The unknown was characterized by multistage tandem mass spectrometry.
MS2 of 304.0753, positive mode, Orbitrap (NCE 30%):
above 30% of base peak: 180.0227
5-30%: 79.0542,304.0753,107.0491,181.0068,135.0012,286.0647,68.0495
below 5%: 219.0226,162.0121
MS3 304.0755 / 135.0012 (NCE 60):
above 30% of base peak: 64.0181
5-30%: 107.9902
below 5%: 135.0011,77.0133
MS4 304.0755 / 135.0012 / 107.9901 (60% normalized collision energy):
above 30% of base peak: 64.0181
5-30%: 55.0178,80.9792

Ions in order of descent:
C14H14N3O3S+, minus C8H11NO3 gives C6H3N2S+, minus CHN gives C5H2NS+
Ion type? [M+H]+
From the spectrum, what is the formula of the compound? C14H13N3O3S
Structure, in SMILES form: C1C(C(=O)O)C2CCC1N2C(=O)c1ncnc2ccsc12
